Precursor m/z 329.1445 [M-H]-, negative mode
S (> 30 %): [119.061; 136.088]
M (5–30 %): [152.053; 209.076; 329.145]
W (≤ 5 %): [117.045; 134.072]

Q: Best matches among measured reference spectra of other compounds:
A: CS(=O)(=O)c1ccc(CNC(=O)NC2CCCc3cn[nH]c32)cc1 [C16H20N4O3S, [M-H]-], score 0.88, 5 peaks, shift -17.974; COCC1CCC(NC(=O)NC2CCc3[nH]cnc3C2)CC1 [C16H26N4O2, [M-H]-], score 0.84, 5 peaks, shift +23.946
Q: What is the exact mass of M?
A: 330.1514
Q: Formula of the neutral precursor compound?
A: C17H22N4OS
Q: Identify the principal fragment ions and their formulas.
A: 209.076 C10H13N2OS-; 136.088 C7H10N3-; 119.061 C7H7N2-
Q: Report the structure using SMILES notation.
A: CSc1ccccc1C(C)NC(=O)NC1CCCc2cn[nH]c21
Q: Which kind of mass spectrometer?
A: Bruker timsTOF Pro 2
Q: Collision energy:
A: 20/40/60 eV combined
Q: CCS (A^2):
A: 194.2
